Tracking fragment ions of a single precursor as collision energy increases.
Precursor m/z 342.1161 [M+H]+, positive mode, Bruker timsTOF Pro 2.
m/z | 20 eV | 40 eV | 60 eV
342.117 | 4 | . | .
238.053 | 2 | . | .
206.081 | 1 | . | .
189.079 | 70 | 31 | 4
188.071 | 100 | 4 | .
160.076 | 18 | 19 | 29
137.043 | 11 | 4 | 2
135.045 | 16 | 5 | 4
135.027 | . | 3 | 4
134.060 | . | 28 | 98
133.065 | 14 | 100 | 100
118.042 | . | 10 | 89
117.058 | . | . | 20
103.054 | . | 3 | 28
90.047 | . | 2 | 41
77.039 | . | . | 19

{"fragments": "189.079 C11H11NO2+, 188.071 C11H10NO2+, 160.076 C10H10NO+, 137.043 C8H9S+, 134.060 C8H8NO+, 117.058 C8H7N+, 103.054 C8H7+, 90.047 C7H6+", "formula": "C19H19NO3S", "smiles": "COc1ccc(-c2nc(CS(=O)CCc3ccccc3)co2)cc1"}
